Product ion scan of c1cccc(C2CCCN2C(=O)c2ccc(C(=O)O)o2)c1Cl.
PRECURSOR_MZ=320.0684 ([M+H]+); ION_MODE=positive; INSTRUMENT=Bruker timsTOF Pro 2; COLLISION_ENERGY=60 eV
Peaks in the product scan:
| m/z | rel. int. |
|---|---|
| 95.014 | 42 |
| 115.055 | 44 |
| 125.016 | 50 |
| 127.055 | 15 |
| 128.063 | 40 |
| 129.071 | 61 |
| 130.078 | 39 |
| 139.004 | 100 |
